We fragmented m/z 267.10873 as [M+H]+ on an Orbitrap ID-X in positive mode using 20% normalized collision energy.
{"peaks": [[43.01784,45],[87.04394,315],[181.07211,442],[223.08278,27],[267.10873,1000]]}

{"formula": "C11H14N4O4", "fragments": "181.07211 C7H9N4O2+; 87.04394 C4H7O2+; 43.01784 C2H3O+", "rdbe": "7", "class": "Purines and purine derivatives", "name": "Doxofylline", "smiles": "Cn1c(=O)c2c(ncn2CC2OCCO2)n(C)c1=O"}
